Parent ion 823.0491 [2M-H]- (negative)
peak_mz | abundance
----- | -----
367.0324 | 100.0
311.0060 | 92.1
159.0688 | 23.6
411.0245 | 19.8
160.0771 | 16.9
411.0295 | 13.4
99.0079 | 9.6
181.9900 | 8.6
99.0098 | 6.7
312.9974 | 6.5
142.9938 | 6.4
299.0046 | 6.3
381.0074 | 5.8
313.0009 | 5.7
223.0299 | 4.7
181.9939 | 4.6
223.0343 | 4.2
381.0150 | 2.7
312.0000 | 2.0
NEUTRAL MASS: 412.0296
FORMULA: C17H14ClFN2O5S
PRECURSOR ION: C34H27Cl2F2N4O10S2-
FRAGMENTS: 160.0771 C10H10NO-
SMILES: O=C(O)C1CC(=O)N(c2ccc(S(=O)(=O)Nc3cccc(Cl)c3F)cc2)C1
NAME: 1-{4-[(3-chloro-2-fluorophenyl)sulfamoyl]phenyl}-5-oxopyrrolidine-3-carboxylic acid
INSTRUMENT: Bruker timsTOF Pro 2
COLLISION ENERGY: 60 eV
CCS: 253.1
